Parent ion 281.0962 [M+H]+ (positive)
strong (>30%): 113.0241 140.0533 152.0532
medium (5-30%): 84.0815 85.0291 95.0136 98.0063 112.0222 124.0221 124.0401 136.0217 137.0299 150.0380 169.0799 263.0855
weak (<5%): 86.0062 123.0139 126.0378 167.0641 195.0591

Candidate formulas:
C13H14ClFN4 (-0.6 ppm), C13H16N2O3S (+2.7 ppm), C11H21O4PS (-3.2 ppm), C9H15F2N4O2P (-4.1 ppm); 34 CHNOPSFCl formulas within 10 ppm
Give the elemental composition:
C13H16N2O3S
What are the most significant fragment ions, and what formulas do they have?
152.0532 C8H10NS+, 140.0533 C7H10NS+, 113.0241 C5H5O3+
Structural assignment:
O=C(O)C1CC1C(=O)N1CCCC(c2nccs2)C1
Which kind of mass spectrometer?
Bruker timsTOF Pro 2
Which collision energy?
40 eV
